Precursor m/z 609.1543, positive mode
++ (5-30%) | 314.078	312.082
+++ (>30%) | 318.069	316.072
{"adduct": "[2M+Na]+", "formula": "C15H16ClNO3", "instrument": "Bruker timsTOF Pro 2", "collision_energy": "20 eV", "ccs": "243.4"}
